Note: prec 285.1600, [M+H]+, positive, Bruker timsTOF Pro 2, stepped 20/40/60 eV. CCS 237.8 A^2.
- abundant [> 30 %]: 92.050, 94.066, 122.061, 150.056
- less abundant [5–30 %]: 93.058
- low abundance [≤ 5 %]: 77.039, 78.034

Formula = C17H20N2O2
Smiles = Cc1ccc(OCC(=O)Nc2c(C)cc(C)cc2C)nc1
